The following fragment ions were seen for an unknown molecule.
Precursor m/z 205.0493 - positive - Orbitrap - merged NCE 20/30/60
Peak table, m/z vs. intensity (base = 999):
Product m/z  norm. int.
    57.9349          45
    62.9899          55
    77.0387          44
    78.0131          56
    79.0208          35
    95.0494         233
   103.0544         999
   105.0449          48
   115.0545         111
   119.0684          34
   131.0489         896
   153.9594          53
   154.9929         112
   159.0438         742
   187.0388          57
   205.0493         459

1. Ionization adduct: [M+H]+
2. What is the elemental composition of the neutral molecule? C11H8O4
3. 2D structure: Cc1c(C(=O)O)oc(=O)c2ccccc12
